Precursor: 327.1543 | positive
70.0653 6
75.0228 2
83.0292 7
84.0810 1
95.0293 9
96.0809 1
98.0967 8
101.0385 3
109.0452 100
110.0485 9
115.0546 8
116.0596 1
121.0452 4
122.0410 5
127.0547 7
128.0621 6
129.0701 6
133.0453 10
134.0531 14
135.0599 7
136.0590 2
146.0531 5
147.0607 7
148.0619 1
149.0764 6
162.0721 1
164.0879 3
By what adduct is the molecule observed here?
[M+H]+
What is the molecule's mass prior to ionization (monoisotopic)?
326.1464
Candidate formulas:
C16H23FN2O2S (+1.8 ppm), C21H20F2O (-3.7 ppm), C11H24ClFN6S (+4.5 ppm), C11H18N8O4 (+5.9 ppm); 43 CHNOPSFCl formulas within 10 ppm
Anyone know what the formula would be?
C16H23FN2O2S
Peak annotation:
134.0531 C9H7F+, 133.0453 C9H6F+, 109.0452 C7H6F+
Name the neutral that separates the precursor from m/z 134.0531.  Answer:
C7H17N2O2S
Fingerprint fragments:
109.0452 = fluorobenzyl, 70.0653 = pyrrolinium (proline/pyrrolidine immonium)
Annotated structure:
O=S(=O)(N1CCCCCC1)N1CCCC1c1ccc(F)cc1
Proper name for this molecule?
1-{[2-(4-fluorophenyl)pyrrolidin-1-yl]sulfonyl}azepane
MS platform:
Bruker timsTOF Pro 2
Which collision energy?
60 eV
Collision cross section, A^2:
164.0
